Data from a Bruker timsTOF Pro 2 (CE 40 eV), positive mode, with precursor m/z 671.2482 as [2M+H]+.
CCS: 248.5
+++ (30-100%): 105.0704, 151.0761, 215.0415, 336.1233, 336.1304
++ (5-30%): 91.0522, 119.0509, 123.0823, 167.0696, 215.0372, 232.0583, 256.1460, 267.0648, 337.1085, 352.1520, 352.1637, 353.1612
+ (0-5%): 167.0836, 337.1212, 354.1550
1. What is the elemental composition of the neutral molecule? C17H21NO4S
2. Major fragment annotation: 215.0372 C9H11O4S+; 151.0761 C9H11O2+; 105.0704 C8H9+
3. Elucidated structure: COc1cc(S(=O)(=O)NCCc2ccccc2)c(OC)cc1C
